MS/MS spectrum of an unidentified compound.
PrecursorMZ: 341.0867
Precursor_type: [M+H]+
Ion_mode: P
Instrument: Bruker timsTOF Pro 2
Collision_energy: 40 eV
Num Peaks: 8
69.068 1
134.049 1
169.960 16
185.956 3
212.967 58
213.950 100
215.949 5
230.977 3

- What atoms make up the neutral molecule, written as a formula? C15H21BrN2O2
- SMILES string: Cn1cc(Br)c(=O)c(C(=O)NCC(C)(C)C2CCC2)c1
